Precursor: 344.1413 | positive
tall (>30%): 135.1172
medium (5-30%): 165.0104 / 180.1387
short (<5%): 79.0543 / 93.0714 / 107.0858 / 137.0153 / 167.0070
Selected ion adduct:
[M+H-NH3]+
Neutral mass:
360.1605
Formula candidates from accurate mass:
C20H25ClN2O2 (+0.3 ppm), C13H22ClFN8O (+4.6 ppm), C18H21F5N2 (-5.3 ppm), C13H30ClFN4S2 (+5.9 ppm), C11H18F2N10O2 (+6.5 ppm); 74 CHNOPSFCl formulas within 10 ppm
Anyone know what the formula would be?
C20H25ClN2O2
Assigned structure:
C(N)(=O)CC(NC(=O)C12CC3CC(CC(C3)C1)C2)c1cccc(Cl)c1
Instrument:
Bruker timsTOF Pro 2
CE:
40 eV
CCS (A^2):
184.7
